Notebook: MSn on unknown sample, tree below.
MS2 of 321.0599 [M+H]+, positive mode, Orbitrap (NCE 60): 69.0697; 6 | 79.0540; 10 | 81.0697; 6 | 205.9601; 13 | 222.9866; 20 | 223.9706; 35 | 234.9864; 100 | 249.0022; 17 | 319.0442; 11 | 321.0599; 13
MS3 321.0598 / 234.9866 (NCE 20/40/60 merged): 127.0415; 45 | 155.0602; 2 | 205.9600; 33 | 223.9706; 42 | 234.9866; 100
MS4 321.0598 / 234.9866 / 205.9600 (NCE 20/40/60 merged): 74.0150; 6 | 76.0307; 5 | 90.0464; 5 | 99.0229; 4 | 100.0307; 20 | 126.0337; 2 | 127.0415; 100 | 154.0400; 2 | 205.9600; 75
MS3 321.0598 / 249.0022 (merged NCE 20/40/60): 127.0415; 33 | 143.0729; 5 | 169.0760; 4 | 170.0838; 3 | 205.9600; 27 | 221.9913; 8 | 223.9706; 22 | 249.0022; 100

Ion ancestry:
C15H18BrN2O+, minus C5H10O gives C10H8BrN2+, minus CH3N gives C9H5BrN+
C15H18BrN2O+, minus C4H8O gives C11H10BrN2+
1. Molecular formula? C15H17BrN2O
2. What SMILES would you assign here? OCC1CCN(c2ccc3ccc(Br)cc3n2)CC1
